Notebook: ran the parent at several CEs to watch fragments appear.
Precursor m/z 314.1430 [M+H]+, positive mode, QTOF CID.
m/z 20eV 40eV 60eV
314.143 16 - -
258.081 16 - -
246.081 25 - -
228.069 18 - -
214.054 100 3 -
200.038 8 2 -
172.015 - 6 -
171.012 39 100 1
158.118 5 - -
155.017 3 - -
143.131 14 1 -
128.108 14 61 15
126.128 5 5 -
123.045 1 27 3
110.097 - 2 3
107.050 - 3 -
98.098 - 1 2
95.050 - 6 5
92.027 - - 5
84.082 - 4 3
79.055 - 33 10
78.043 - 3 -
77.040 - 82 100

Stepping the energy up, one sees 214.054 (C9H12NO3S+) lose its lead to 77.040 (C6H5+).
FRAGMENTS	258.081 C11H16NO4S+; 246.081 C10H16NO4S+; 228.069 C10H14NO3S+; 214.054 C9H12NO3S+; 171.012 C7H7O3S+; 143.131 C8H17NO+; 128.108 C7H14NO+; 79.055 C6H7+
FORMULA	C15H23NO4S
SMILES	COc1ccccc1S(=O)(=O)N1CCCOC(C(C)C)C1
